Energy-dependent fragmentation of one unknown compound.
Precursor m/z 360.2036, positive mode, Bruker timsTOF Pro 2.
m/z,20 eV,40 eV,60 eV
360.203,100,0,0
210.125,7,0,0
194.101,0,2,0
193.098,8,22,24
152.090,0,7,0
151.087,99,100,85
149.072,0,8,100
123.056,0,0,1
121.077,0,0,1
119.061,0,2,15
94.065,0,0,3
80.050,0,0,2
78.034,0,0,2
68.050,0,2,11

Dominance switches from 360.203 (C18H26N5O3+) to 149.072 (C8H9N2O+) across the collision energy range.
1. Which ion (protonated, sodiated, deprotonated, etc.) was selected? [M+H]+
2. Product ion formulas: 193.098 C10H13N2O2+; 151.087 C8H11N2O+; 149.072 C8H9N2O+; 119.061 C7H7N2+
3. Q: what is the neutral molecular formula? C18H25N5O3
4. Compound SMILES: COc1cc(C)nc(CCNC(=O)c2nn(C)c3c2CC(C)OC3C)n1
